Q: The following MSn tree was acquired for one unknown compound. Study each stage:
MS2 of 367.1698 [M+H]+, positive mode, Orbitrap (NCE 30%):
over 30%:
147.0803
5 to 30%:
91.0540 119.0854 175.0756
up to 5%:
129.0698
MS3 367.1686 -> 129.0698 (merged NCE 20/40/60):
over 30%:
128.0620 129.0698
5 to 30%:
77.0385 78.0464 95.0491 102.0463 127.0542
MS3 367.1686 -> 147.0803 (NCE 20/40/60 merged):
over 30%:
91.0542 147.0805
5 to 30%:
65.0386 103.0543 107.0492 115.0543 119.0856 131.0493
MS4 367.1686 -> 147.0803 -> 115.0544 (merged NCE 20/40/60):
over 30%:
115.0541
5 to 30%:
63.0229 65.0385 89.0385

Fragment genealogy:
C18H27N2O4S+ -(C8H18N2O4S)-> C10H9+
C18H27N2O4S+ -(C8H16N2O3S)-> C10H11O+ -(CH4O)-> C9H7+
1. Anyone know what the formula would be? C18H26N2O4S
2. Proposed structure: c1ccc(C2(C(=O)NC3CCN(S(=O)(=O)CC)CC3)CC2)c(OC)c1
